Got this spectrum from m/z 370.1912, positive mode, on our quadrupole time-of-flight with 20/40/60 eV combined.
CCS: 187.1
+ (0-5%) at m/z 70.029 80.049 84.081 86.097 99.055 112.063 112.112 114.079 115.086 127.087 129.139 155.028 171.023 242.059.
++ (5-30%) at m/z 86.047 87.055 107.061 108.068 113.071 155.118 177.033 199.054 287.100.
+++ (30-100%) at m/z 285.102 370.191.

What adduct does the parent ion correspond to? [M+H]+. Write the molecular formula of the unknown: C16H27N5O3S. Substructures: tertiary amine; urea; pyrazole. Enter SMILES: CCN(CCNC(=O)N1CCS(=O)(=O)CC1c1cnn(C)c1)C1CC1.
